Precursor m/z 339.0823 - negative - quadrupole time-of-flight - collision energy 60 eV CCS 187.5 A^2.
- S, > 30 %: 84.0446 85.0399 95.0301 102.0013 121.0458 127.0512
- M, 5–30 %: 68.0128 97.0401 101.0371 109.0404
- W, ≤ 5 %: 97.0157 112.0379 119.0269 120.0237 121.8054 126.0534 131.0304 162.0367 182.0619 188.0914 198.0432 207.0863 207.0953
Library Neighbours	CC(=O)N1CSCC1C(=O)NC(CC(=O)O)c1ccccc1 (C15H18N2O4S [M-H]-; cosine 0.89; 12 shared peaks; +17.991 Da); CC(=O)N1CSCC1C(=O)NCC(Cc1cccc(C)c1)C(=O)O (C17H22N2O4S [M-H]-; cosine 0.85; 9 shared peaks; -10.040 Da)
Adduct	[M-H]-
Candidate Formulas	C15H17FN2O4S (+0.8 ppm), C10H15ClF6N4 (+1.9 ppm), C11H10F6N6 (+7.2 ppm), C12H18ClF5O3 (+9.2 ppm); 95 CHNOPSFCl formulas within 10 ppm
Formula	C15H17FN2O4S
Precursor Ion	C15H16FN2O4S-
Fragments	127.0512 C5H7N2O2-, 121.0458 C8H6F-, 102.0013 C3H4NOS-, 85.0399 C3H5N2O-, 84.0446 C4H6NO-
Smiles	Fc1ccc(C(CC(=O)O)NC(=O)C2CSCN2C(C)=O)cc1
